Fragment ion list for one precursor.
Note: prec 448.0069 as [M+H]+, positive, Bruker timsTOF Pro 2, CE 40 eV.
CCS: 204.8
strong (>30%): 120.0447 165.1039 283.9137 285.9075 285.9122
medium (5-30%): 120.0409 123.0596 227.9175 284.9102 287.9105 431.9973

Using [M+H]+, the arithmetic 448.0069 - 1.0073 gives 446.9996 Da for M.
Allowing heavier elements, C19H15BrClN3O3 fits at +2.4 ppm (RDBE 13).
Assign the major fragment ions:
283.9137 C10H4BrClNO2+, loss of C9H12N2O
165.1039 C9H13N2O+, loss of C10H3BrClNO2
120.0447 C7H6NO+, loss of C12H10BrClN2O2
Fragment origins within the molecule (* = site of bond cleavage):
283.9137 *C(=O)c1c[nH]c2c(Cl)cc(Br)cc2c1=O
165.1039 *Nc1ccc(C(=O)NCC)cc1
Top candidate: 6-bromo-8-chloro-N-[4-(ethylcarbamoyl)phenyl]-4-oxo-1,4-dihydroquinoline-3-carboxamide, C19H15BrClN3O3, SMILES c1(Cl)cc(Br)cc2c(=O)c(C(=O)Nc3ccc(C(=O)NCC)cc3)c[nH]c12
